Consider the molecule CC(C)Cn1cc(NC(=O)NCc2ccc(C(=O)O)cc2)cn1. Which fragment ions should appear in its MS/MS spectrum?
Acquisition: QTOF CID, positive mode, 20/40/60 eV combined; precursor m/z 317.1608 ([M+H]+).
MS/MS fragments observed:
(77.039, 4)  (82.041, 2)  (84.057, 8)  (107.050, 29)  (110.035, 55)  (132.045, 3)  (135.045, 36)  (140.119, 3)  (160.040, 4)  (166.098, 52)  (243.088, 20)  (261.099, 32)  (299.151, 11)  (317.161, 100)
Ion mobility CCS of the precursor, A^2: 185.8
